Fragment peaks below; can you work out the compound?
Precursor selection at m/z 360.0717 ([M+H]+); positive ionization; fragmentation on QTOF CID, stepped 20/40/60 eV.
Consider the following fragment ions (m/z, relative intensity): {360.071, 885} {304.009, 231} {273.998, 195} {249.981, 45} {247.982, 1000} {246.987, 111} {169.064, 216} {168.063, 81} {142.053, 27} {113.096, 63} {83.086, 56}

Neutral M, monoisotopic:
359.0633
Precursor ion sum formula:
C17H19BrN3O+
Determine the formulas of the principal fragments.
304.009 C13H11BrN3O+, 273.998 C12H9BrN3+, 247.982 C10H7BrN3+, 246.987 C11H8BrN2+, 113.096 C7H13O+
Deduce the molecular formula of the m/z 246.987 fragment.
C11H8BrN2+
What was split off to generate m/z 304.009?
C4H8
Give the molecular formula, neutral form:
C17H18BrN3O
What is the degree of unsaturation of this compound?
10
Which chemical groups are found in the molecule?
aniline nitrogen; nitrile; benzene ring; pyridine; aryl bromide
Putative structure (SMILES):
CC1(C)CC(Nc2c(C#N)cnc3c(Br)cccc23)CCO1
